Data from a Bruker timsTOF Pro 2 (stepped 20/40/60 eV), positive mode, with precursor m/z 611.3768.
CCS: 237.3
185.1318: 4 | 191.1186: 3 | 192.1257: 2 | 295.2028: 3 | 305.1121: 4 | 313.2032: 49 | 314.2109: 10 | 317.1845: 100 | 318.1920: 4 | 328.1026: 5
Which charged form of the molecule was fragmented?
[2M+Na]+
Which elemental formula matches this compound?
C16H26N2O3
Formula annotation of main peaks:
317.1845 C16H26N2NaO3+
Ring/double-bond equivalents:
5
Structure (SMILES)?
O=C1OCCC1N1CCCN(C(=O)CC2CCCC2)CC1
